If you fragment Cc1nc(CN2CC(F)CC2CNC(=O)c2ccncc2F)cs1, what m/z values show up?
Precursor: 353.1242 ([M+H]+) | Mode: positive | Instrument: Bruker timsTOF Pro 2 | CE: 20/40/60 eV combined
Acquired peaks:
70.996	21
112.022	88	C5H6NS+
213.086	5	C10H14FN2S+
353.125	100	C16H19F2N4OS+
CCS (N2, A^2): 178.2
